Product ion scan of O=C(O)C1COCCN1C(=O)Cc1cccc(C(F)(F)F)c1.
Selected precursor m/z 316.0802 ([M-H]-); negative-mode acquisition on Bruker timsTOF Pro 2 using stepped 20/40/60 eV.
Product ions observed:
mass_to_charge 130.0512; rel 100; label C5H8NO3-,
mass_to_charge 145.0096; rel 3; label C9H2FO-,
mass_to_charge 159.0432; rel 46; label C8H6F3-,
mass_to_charge 165.0168; rel 5,
mass_to_charge 185.0222; rel 38; label C9H4F3O-,
mass_to_charge 203.0325; rel 3,
mass_to_charge 272.0909; rel 13; label C13H13F3NO2-,
mass_to_charge 316.0809; rel 6; label C14H13F3NO4-
Collision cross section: 170.7
